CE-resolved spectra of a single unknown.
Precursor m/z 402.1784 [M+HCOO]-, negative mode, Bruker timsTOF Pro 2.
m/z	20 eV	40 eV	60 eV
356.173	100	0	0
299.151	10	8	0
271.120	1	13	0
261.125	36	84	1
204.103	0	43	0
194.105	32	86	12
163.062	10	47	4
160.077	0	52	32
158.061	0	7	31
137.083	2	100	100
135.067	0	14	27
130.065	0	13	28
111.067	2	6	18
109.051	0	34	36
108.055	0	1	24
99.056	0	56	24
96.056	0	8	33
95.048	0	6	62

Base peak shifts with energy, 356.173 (C18H22N5O3-) first, then 137.083 (C6H9N4-) at the top of the ramp.
Question: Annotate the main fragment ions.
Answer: 356.173 C18H22N5O3-, 299.151 C16H19N4O2-, 271.120 C14H15N4O2-, 261.125 C14H17N2O3-, 204.103 C12H14NO2-, 194.105 C8H12N5O-, 163.062 C7H7N4O-, 160.077 C10H10NO-
Question: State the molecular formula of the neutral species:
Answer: C18H23N5O3
Question: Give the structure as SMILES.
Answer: CNC(=O)C1Cn2c(C)nnc2CN1C(=O)CCc1ccccc1OC
